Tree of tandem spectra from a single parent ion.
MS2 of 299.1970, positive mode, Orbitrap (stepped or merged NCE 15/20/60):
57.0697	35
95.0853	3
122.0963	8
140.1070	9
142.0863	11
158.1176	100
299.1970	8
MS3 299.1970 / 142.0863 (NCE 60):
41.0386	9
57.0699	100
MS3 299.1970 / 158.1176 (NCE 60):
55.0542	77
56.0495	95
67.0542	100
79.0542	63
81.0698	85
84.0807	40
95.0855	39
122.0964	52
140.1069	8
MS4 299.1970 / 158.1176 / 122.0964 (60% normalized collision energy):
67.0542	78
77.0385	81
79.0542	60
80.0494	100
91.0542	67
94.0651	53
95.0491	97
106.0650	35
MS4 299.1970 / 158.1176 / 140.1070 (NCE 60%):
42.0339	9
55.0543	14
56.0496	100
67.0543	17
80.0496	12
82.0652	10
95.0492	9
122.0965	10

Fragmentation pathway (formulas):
C15H27N2O4+, minus C8H15NO2 gives C7H12NO2+
C15H27N2O4+, minus C7H11NO2 gives C8H16NO2+, minus H4O2 gives C8H12N+
C15H27N2O4+, minus C7H11NO2 gives C8H16NO2+, minus H2O gives C8H14NO+
1. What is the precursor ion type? [M+H]+
2. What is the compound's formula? C15H26N2O4
3. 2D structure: CC(C)(C)C(=O)NCC(=O)N1CCC(CCC(=O)O)CC1
